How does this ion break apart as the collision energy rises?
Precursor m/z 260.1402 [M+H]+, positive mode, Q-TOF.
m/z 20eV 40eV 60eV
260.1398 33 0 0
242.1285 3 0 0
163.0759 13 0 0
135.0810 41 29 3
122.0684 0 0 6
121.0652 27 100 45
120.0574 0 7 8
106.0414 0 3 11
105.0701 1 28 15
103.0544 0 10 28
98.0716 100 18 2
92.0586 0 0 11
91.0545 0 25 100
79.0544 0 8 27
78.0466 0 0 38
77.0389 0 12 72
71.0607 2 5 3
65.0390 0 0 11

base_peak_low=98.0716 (C4H8N3+); base_peak_high=91.0545 (C7H7+)
1. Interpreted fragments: 163.0759 C10H11O2+; 135.0810 C9H11O+; 121.0652 C8H9O+; 106.0414 C5H4N3+; 105.0701 C8H9+; 103.0544 C8H7+; 98.0716 C4H8N3+; 91.0545 C7H7+
2. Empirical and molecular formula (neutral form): C14H17N3O2
3. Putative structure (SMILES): COc1cccc(CCC(=O)Nc2cnn(C)c2)c1
